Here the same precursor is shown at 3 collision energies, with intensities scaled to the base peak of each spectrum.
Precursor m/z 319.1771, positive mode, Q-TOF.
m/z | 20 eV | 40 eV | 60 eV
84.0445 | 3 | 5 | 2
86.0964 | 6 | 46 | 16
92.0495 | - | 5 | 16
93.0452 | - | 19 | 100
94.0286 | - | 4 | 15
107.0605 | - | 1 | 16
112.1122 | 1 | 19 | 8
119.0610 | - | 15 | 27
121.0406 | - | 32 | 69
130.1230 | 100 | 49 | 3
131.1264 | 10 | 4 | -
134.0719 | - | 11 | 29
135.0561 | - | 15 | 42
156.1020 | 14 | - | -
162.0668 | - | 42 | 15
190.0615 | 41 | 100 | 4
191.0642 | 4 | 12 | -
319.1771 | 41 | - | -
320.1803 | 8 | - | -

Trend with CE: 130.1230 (C7H16NO+) dominant early, 93.0452 (C5H5N2+) dominant late.
ADDUCT	[M+H]+
FORMULA	C16H22N4O3
SMILES	CCC1CN(C(=O)Nc2cn(C)nc2-c2ccco2)CCCO1
NAME	2-ethyl-N-[3-(furan-2-yl)-1-methyl-1H-pyrazol-4-yl]-1,4-oxazepane-4-carboxamide
